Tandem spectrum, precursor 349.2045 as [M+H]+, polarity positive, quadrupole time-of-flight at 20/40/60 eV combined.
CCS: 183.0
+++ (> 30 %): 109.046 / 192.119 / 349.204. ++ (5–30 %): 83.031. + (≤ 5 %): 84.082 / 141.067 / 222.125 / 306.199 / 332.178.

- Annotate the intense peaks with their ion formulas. 332.178 C18H23FN3O2+; 192.119 C12H15FN+; 109.046 C7H6F+; 84.082 C5H10N+
- Do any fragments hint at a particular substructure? 109.046 = fluorobenzyl; 84.082 = tetrahydropyridinium (piperidine type)
- Which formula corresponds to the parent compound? C18H25FN4O2
- In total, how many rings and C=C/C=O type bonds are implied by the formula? 8
- Does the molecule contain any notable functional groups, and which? amide; tertiary amine; urea; benzene ring; piperidine; pyrrolidine; aryl fluoride
- Give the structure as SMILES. NC(=O)N1CCC(NC(=O)C2CCCCN2Cc2ccc(F)cc2)C1
- Proposed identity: N-(1-carbamoylpyrrolidin-3-yl)-1-[(4-fluorophenyl)methyl]piperidine-2-carboxamide
